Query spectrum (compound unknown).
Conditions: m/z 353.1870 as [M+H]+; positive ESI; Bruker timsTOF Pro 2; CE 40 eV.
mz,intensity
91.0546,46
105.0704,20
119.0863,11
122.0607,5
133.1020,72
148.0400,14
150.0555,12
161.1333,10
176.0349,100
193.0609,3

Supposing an [M+H]+ ion, M works out to 353.1870 - 1.0073 = 352.1797 Da.
My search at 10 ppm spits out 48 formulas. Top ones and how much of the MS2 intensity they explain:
C16H27F3N2OS +0.3 ppm, 90%
C18H25FN2O4 -0.3 ppm, 99%
C21H24N2O3 +2.9 ppm, 99%
C19H26F2N2S +3.5 ppm, 88%
C18H28N2O3S -6.6 ppm, 99%
Rather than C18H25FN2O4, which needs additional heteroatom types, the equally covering C21H24N2O3 is selected (+2.9 ppm, RDBE 11).
With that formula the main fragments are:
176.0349 C9H6NO3+, loss of C12H19N
148.0400 C8H6NO2+, loss of C13H19NO
133.1020 C10H13+, loss of C11H12N2O3
105.0704 C8H9+, loss of C13H16N2O3
91.0546 C7H7+, loss of C14H18N2O3; benzyl/tropylium
Spectrum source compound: CC(Cc1ccc(C(C)C)cc1)NC(=O)c1ccc2c(c1)OCC(=O)N2, C21H24N2O3.
